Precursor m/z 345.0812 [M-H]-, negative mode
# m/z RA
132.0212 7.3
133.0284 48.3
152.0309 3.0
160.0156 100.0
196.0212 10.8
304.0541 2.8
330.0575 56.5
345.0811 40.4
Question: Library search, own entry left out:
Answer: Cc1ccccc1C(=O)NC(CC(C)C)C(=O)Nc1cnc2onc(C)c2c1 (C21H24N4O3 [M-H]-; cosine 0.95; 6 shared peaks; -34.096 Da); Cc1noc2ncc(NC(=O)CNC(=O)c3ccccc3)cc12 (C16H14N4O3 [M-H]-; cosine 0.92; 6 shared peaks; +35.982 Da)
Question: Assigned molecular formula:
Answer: C16H12F2N4O3
Question: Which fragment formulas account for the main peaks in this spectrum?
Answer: 330.0575 C15H8F2N4O3-; 196.0212 C9H4F2NO2-; 160.0156 C7H2N3O2-; 152.0309 C8H4F2N-
Question: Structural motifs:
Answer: amide, benzene ring, pyridine, aryl fluoride
Question: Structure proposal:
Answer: Cc1noc2ncc(NC(=O)CNC(=O)c3cc(F)cc(F)c3)cc12
Question: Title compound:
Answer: 2-[(3,5-difluorophenyl)formamido]-N-{3-methyl-[1,2]oxazolo[5,4-b]pyridin-5-yl}acetamide
Question: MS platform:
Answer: Bruker timsTOF Pro 2
Question: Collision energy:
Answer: 20/40/60 eV combined
Question: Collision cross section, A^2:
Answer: 180.9
